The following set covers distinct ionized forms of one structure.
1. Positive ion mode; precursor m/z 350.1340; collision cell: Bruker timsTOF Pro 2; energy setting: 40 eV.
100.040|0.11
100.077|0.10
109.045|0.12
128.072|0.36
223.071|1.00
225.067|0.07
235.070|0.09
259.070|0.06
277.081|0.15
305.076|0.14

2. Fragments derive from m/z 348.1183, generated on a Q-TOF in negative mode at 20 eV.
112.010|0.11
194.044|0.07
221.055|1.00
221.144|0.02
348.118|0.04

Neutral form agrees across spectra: 349.1267 from 350.1340 as [M+H]+, 349.1256 from 348.1183 as [M-H]-.
Question: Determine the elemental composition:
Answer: C17H20FN3O2S
Question: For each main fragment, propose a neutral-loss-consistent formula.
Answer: from the [M-H]- precursor, 221.055 C11H10FN2S-, 194.044 C10H9FNS-, 112.010 C4H4N2S-
Question: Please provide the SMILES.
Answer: CCNC(=O)CCC(=O)Nc1nc(C)c(Cc2ccc(F)cc2)s1
